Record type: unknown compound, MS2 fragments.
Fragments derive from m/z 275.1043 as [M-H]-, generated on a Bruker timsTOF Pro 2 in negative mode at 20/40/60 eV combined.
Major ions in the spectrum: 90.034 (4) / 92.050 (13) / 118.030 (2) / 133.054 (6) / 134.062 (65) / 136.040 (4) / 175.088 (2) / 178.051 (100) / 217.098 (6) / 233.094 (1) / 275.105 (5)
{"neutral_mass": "276.1110", "precursor_ion": "C14H15N2O4-", "fragments": "217.098 C12H13N2O2-; 178.051 C9H8NO3-; 136.040 C7H6NO2-; 134.062 C8H8NO-; 133.054 C8H7NO-; 92.050 C6H6N-; 90.034 C6H4N-", "formula": "C14H16N2O4", "rdbe": "8", "groups": "ester, amide, benzene ring", "smiles": "C=CCNC(=O)COC(=O)c1cccc(NC(C)=O)c1", "name": "[(prop-2-en-1-yl)carbamoyl]methyl 3-acetamidobenzoate"}
